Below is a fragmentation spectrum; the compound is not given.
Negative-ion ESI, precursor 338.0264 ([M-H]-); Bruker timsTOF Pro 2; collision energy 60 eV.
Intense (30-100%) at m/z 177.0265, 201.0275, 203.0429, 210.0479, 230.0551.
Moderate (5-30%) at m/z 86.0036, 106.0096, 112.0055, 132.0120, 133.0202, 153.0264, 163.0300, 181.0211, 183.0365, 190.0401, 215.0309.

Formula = C13H8ClF2N5O2
Smiles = O=C(O)Cn1cc(C=C(Cl)c2nc3cc(F)c(F)cc3[nH]2)nn1
Name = 2-{4-[2-chloro-2-(5,6-difluoro-1H-1,3-benzodiazol-2-yl)ethenyl]-1H-1,2,3-triazol-1-yl}acetic acid
